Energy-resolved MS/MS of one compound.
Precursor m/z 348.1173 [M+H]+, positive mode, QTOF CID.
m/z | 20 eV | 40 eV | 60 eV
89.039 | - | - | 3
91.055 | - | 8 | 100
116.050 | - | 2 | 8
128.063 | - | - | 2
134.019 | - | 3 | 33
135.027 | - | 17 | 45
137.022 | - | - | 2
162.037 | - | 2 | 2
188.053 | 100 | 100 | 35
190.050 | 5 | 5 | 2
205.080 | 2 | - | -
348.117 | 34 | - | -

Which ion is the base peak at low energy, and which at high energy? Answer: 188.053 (C11H10NS+) and 91.055 (C7H7+), respectively.
formula: C20H17N3OS
smiles: CC(NC(=O)Cc1ccc(C#N)cc1)c1nc(-c2ccccc2)cs1
name: 2-(4-cyanophenyl)-N-[1-(4-phenyl-1,3-thiazol-2-yl)ethyl]acetamide
